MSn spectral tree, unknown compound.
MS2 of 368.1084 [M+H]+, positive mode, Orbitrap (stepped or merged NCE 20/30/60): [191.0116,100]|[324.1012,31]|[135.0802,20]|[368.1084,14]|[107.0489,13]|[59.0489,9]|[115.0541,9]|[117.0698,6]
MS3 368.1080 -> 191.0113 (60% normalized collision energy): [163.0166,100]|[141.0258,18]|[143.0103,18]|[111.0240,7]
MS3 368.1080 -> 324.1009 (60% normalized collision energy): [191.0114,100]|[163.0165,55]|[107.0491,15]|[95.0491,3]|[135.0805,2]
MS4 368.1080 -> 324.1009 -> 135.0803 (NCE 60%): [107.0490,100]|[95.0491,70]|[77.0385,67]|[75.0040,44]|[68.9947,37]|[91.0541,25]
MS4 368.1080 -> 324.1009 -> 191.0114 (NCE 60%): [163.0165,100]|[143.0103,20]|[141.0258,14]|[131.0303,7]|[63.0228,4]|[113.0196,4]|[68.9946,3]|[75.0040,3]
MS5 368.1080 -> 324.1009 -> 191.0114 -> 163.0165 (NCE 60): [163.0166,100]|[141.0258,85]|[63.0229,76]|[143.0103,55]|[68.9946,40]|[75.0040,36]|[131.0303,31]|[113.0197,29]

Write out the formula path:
C17H15BF4NO3+ -(C9H12BNO2)-> C8H3F4O+
C17H15BF4NO3+ -(BHO2)-> C17H14F4NO+ -(C8H3F4N)-> C9H11O+
C17H15BF4NO3+ -(BHO2)-> C17H14F4NO+ -(C9H11N)-> C8H3F4O+ -(CO)-> C7H3F4+
Q: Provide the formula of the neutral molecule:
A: C17H14BF4NO3
Q: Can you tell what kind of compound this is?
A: Benzenoids > Benzene and substituted derivatives > Trifluoromethylbenzenes
Q: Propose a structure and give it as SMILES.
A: c1cc(C(=O)Nc2ccc3c(c2)B(O)OC3(C)C)c(C(F)(F)F)cc1F
Q: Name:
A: Acoziborole
